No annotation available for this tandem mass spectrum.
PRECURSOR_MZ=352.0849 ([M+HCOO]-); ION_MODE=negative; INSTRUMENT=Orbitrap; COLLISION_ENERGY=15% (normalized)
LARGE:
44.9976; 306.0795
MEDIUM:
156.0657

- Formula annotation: C15H17NO4S
- Known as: N-{2-hydroxy-2-[5-(thiophen-2-yl)furan-2-yl]ethyl}oxolane-3-carboxamide
- Structure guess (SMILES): O=C(NCC(O)c1ccc(-c2cccs2)o1)C1CCOC1
